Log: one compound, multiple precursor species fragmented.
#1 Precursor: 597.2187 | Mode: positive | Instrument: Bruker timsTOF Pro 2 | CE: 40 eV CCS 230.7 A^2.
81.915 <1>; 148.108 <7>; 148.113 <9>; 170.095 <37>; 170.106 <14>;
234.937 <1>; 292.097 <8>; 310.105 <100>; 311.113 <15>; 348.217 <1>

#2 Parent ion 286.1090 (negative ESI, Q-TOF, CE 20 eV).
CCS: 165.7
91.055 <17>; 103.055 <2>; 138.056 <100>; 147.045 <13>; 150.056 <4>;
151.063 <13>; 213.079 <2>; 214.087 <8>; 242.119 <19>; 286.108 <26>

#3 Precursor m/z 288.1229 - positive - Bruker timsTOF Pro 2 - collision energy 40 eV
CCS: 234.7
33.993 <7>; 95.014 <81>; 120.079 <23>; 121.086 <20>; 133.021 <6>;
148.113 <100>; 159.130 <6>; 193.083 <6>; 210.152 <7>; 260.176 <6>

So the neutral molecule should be 287.1147 from 597.2187 as [2M+Na]+; 287.1163 from 286.1090 as [M-H]-; 287.1156 from 288.1229 as [M+H]+.
Which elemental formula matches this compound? C16H17NO4. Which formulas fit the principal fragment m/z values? from the [M-H]- precursor, 242.119 C15H16NO2-; 151.063 C8H9NO2-; 147.045 C9H7O2-; 138.056 C7H8NO2-; 91.055 C7H7-. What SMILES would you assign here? CCN(C(=O)c1ccoc1)C(Cc1ccccc1)C(=O)O.
